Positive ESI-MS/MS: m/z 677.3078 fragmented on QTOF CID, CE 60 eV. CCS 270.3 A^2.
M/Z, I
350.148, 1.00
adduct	[2M+Na]+
neutral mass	327.1583
formula	C18H21N3O3
fragments	350.148 C18H21N3NaO3+
